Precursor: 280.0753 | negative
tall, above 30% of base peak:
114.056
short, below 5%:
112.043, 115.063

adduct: [M-H-H2O]-
neutral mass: 299.0940
candidate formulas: C12H17N3O4S (-2.8 ppm), C12H20ClF2NOS (+3.1 ppm), C9H19Cl2N5O2 (+5.2 ppm), C15H19ClFNS (+6.9 ppm), C8H16F2N5O3P (-9.2 ppm); 43 CHNOPSFCl formulas within 10 ppm
formula: C12H17N3O4S
fragments: 114.056 C5H8NO2-
smiles: CNS(=O)(=O)c1ccc(C(=O)NCCCC(N)=O)cc1
instrument: Bruker timsTOF Pro 2
collision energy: 60 eV
ccs: 166.8
